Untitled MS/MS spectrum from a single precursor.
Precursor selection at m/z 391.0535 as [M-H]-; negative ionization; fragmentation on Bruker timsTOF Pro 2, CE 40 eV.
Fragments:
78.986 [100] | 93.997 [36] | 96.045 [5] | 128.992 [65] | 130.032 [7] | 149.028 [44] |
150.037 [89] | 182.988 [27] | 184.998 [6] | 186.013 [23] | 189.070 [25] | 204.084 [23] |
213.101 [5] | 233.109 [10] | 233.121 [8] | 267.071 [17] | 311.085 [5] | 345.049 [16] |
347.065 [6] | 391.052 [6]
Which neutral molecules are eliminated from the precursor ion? CH2O2 (formic acid (or H2O + CO)) to 345.049
Top-ranked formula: C15H18ClFN2O5S
Elucidated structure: O=C(O)CN(C(=O)c1ccc(F)cc1Cl)C1CCN(S(C)(=O)=O)CC1
